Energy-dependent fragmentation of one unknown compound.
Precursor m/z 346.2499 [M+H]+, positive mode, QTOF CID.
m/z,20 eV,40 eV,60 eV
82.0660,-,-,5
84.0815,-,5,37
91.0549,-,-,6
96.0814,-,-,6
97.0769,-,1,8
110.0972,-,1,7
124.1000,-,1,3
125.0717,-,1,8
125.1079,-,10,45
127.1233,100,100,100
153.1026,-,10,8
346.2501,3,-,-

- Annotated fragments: 153.1026 C8H13N2O+; 127.1233 C7H15N2+; 125.1079 C7H13N2+; 84.0815 C5H10N+
- What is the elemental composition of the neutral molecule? C20H31N3O2
- Propose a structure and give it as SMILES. c1cccc(C(CNC(=O)N2CCN3CCCC3C2)C(C)(C)CO)c1
